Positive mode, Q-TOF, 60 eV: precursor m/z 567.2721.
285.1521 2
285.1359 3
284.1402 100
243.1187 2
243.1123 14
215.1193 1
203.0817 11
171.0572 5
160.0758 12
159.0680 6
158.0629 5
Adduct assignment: [2M+H]+
Elemental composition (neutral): C16H17N3O2
Calculated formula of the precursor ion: C32H35N6O4+
Major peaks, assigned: 284.1402 C16H18N3O2+; 243.1123 C14H15N2O2+; 203.0817 C11H11N2O2+; 171.0572 C10H7N2O+; 160.0758 C10H10NO+
Identity: N-(1-cyanobutan-2-yl)-1-methyl-4-oxo-1,4-dihydroquinoline-2-carboxamide
Translate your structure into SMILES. CCC(CC#N)NC(=O)c1cc(=O)c2ccccc2n1C
